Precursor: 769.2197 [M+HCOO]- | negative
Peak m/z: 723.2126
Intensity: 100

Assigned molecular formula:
C33H40O18
Fragmentation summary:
723.2126 C33H39O18-
Which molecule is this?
Ligustroflavone
Q: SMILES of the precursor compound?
CC1OC(OCC2OC(Oc3cc(O)c4c(=O)cc(-c5ccc(O)cc5)oc4c3)C(OC3OC(C)C(O)C(O)C3O)C(O)C2O)C(O)C(O)C1O
Commonly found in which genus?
Ligustrum
Instrument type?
Orbitrap ID-X
Which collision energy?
NCE 20
